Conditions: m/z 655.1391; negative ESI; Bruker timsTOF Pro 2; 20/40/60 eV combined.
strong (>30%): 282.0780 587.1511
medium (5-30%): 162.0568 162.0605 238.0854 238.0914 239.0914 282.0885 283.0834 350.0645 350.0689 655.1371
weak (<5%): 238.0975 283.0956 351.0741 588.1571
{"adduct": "[2M-H]-", "formula": "C16H13ClN4O2", "groups": "amide; methoxy; benzene ring; pyridine; pyrazole; aryl chloride", "smiles": "COc1ncccc1NC(=O)c1cnn(-c2ccccc2Cl)c1", "name": "1-(2-chlorophenyl)-N-(2-methoxypyridin-3-yl)-1H-pyrazole-4-carboxamide"}
